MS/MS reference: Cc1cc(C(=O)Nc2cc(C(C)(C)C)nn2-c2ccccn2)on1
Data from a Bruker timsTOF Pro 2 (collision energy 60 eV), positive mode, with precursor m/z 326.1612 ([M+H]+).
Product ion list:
[82.030] 100 "C4H4NO+"
[78.035] 58 "C5H4N+"
[187.063] 24 "C9H7N4O+"
[227.093] 23 "C12H11N4O+"
[144.057] 22 "C8H6N3+"
[201.114] 19 "C11H13N4+"
[213.078] 11 "C11H9N4O+"
[131.061] 8
[228.101] 8
[134.071] 7 "C7H8N3+"
[161.083] 6 "C8H9N4+"
[157.064] 6
[110.025] 6 "C5H4NO2+"
[184.088] 6 "C11H10N3+"
[93.046] 5
[117.046] 5 "C7H5N2+"
[174.091] 5
[107.061] 5
[94.053] 5
[243.125] 4 "C13H15N4O+"
CCS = 182.3
